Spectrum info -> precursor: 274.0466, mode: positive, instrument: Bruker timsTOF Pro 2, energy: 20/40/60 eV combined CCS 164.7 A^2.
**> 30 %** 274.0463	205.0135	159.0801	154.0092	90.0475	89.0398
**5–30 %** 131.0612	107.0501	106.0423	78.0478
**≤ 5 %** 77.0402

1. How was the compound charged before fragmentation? [M+H]+
2. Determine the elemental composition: C10H9F2N3O2S
3. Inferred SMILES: O=S(=O)(c1ccc(Cn2cncn2)cc1)C(F)F
